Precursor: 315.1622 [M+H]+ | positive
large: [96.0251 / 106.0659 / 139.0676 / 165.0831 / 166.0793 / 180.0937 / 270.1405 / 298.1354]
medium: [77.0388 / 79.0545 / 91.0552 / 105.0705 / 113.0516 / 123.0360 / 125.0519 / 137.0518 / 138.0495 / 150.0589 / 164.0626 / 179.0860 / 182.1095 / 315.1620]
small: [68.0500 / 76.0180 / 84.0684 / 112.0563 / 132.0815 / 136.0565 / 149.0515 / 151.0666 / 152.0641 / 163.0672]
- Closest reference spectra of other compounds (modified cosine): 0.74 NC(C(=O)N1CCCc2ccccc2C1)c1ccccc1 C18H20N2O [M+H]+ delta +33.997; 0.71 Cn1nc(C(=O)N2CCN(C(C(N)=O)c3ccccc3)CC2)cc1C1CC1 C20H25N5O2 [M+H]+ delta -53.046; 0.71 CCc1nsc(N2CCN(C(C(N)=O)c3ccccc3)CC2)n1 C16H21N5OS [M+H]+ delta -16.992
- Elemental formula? C17H19FN4O
- Assigned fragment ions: 298.1354 C17H17FN3O+, 270.1405 C16H17FN3+, 165.0831 C9H10FN2+
- Which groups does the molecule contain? amide; primary amine; benzene ring; pyridine; piperazine; aryl fluoride
- Inferred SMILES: NC(C(=O)N1CCN(c2ccc(F)cn2)CC1)c1ccccc1
- Which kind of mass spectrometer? Bruker timsTOF Pro 2
- CE: stepped 20/40/60 eV
- CCS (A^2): 175.6
